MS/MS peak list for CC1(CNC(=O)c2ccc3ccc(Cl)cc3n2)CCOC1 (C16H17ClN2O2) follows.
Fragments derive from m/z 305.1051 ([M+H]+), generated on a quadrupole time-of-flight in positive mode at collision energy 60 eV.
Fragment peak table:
162.0114 = 100 / 127.0425 = 18 / 126.0347 = 11 /
154.0413 = 3 / 135.0007 = 3 / 99.0236 = 2 /
180.0219 = 2
